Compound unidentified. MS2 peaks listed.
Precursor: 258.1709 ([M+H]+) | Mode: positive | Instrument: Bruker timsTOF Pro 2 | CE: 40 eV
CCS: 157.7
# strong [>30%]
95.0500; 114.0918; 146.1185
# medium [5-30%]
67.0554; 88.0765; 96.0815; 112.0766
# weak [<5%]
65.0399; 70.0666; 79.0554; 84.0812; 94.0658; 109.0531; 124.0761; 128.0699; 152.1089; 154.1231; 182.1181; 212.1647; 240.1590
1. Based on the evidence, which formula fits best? C13H23NO4
2. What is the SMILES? COCC1CN(C(=O)C2CC(C)(O)C2)CC(C)O1
